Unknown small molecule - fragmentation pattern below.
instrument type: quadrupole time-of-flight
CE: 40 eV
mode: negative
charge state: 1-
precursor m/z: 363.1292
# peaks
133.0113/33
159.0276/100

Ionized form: [M-H]-
Chemical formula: C20H20N4OS
What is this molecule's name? 4-phenyl-N-{[1-(pyridazin-3-yl)pyrrolidin-2-yl]methyl}thiophene-3-carboxamide
Structure, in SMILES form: C1CCN(c2cccnn2)C1CNC(=O)c1cscc1-c1ccccc1
